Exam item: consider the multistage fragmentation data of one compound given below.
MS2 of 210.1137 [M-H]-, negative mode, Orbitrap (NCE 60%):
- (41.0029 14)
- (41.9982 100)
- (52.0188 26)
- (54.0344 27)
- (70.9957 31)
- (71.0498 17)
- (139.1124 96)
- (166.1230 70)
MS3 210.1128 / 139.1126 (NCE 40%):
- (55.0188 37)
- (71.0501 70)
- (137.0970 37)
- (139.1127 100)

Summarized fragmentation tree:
C11H16NO3-, minus C2HNO2 gives C9H15O-
So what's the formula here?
C11H17NO3
Which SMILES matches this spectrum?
O=C(O)C1CN(C(=O)C2CCCCC2)C1
